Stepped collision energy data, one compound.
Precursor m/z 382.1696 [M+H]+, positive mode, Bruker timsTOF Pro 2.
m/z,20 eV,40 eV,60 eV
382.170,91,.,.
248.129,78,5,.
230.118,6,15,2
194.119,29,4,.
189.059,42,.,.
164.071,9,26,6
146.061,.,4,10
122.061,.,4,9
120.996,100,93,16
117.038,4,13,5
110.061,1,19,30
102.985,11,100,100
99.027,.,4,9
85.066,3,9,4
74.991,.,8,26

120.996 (C3H5O3S+) is most intense at low collision energy but is overtaken by 102.985 (C3H3O2S+) at high collision energy.
1. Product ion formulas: 248.129 C14H18NO3+; 230.118 C14H16NO2+; 194.119 C11H16NO2+; 189.059 C8H13O3S+; 164.071 C9H10NO2+; 146.061 C9H8NO+; 120.996 C3H5O3S+; 117.038 C5H9OS+
2. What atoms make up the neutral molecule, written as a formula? C19H27NO5S
3. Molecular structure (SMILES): O=C(CCS(=O)(=O)C1CCCC1)Nc1cccc(OCC2CCCO2)c1
